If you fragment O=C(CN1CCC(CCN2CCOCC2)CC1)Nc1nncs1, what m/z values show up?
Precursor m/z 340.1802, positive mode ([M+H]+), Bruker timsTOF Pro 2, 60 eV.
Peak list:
70.0651 9 C4H8N+
94.0662 3 C6H8N+
96.0809 52 C6H10N+
98.0967 6 C6H12N+
100.0762 12 C5H10NO+
124.1125 19 C8H14N+
126.1282 100 C8H16N+
152.1076 21 C9H14NO+
Collision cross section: 176.7
